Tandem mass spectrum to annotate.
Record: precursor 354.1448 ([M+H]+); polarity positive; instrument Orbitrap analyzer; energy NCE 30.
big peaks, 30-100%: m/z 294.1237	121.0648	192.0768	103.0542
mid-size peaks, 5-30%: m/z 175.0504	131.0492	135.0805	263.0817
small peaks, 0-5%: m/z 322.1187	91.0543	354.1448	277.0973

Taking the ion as [M+H]+, the neutral mass is 354.1448 - 1.0073 = 353.1375 Da.
Exam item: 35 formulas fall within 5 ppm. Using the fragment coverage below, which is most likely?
C19H19N3O4 -0.1 ppm, 100%
C10H21FN7O4P -0.4 ppm, 79%
C14H20ClN7O2 +2.3 ppm, 100%
C13H20N7O3P +2.8 ppm, 99%
C12H16FN9O3 +4.3 ppm, 99%
Tie-break: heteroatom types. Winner C19H19N3O4 (-0.1 ppm, RDBE 12); runner-up C14H20ClN7O2 needs more element kinds.
Fragment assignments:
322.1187 C18H16N3O3+, loss of methanol (CH4O)
294.1237 C17H16N3O2+, loss of C2H4O2
263.0817 C16H11N2O2+, loss of C3H9NO2
192.0768 C9H10N3O2+, loss of C10H10O2
175.0504 C9H7N2O2+, loss of C10H13NO2
135.0805 C9H11O+, loss of C10H9N3O3
131.0492 C9H7O+, loss of C10H13N3O3
121.0648 C8H9O+, loss of C11H11N3O3
103.0542 C8H7+, loss of C11H13N3O4
Fragment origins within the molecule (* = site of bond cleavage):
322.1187 *C(=O)C(Cc1ccccc1)NC(=O)c1cc(C)nc2onc(C)c12
294.1237 *C(Cc1ccccc1)NC(=O)c1cc(C)nc2onc(C)c12
192.0768 *NC(=O)c1cc(C)nc2onc(C)c12
175.0504 *C(=O)c1cc(C)nc2onc(C)c12
Confirmed: C(Cc1ccccc1)(NC(=O)c1cc(C)nc2onc(C)c12)C(=O)OC (C19H19N3O4).
